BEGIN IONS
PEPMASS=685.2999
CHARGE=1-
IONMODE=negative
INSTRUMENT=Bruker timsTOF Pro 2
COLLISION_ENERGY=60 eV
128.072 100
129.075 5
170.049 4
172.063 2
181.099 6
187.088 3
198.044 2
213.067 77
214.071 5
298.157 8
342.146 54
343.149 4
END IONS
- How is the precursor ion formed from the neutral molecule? [2M-H]-
- Formula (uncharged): C18H21N3O4
- Calculated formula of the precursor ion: C36H41N6O8-
- Fragmentation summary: 342.146 C18H20N3O4-, 298.157 C17H20N3O2-, 213.067 C12H9N2O2-, 187.088 C11H11N2O-, 181.099 C9H13N2O2-, 128.072 C6H10NO2-
- Putative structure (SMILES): CN(CC(=O)N1CCC(C(=O)O)CC1)C(=O)c1cccc(CC#N)c1
